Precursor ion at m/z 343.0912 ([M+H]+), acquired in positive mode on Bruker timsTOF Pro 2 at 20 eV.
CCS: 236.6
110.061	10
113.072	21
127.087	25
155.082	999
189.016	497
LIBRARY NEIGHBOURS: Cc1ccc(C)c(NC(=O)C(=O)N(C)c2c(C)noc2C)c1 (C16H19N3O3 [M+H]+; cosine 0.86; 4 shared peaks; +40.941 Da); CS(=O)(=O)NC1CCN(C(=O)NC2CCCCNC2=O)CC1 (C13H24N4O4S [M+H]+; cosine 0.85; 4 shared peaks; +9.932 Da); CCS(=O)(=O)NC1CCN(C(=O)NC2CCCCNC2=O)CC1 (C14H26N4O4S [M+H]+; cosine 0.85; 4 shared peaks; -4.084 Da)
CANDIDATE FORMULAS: C9H17F2N6O2PS (0.0 ppm), C15H13F3N2O4 (+3.5 ppm), C18H18N2OS2 (-6.2 ppm); 102 CHNOPSFCl formulas within 10 ppm
FORMULA: C15H13F3N2O4
SMILES: O=C1CC(N(C(=O)c2ccc(C(F)(F)F)cc2O)C2CC2)C(=O)N1
